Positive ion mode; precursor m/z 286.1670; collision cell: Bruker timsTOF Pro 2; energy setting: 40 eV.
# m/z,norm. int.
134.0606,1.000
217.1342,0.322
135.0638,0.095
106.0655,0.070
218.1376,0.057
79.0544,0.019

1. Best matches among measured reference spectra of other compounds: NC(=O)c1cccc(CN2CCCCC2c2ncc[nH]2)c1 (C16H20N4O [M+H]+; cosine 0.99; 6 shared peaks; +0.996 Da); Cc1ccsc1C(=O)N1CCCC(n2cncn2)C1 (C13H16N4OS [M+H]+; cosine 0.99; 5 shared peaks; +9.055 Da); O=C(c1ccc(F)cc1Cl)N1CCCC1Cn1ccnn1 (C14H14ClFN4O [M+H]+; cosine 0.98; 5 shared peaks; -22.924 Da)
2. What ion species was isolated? [M+H]+
3. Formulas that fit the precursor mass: C15H19N5O (+2.7 ppm), C13H24N3O2P (-3.1 ppm), C15H27NS2 (+4.3 ppm), C14H23NO5 (+7.4 ppm); 14 CHNOPSFCl formulas within 10 ppm
4. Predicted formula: C15H19N5O
5. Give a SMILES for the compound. NC(=O)c1cccc(CN2CCCCC2c2nc[nH]n2)c1
